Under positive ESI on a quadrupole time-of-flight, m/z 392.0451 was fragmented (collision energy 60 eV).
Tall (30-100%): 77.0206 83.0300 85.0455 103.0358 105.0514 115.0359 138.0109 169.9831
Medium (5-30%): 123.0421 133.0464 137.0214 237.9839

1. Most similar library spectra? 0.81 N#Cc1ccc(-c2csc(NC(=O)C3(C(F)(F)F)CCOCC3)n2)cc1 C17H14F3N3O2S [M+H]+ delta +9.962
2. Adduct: [M+H]+
3. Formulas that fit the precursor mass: C20H10ClF4NO (-2.3 ppm), C15H13ClF3N3O2S (+2.3 ppm), C16H14N3O5PS (-3.5 ppm), C20H7F2N3O4 (-6.7 ppm), C16H19Cl2NO4S (-8.6 ppm); 196 CHNOPSFCl formulas within 10 ppm
4. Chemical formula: C15H13ClF3N3O2S
5. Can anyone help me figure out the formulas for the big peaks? 115.0359 C6H5F2+, 103.0358 C5H5F2+, 77.0206 C3H3F2+
6. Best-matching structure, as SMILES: O=C(Nc1nc(-c2ccccc2Cl)ns1)C1(C(F)(F)F)CCOCC1
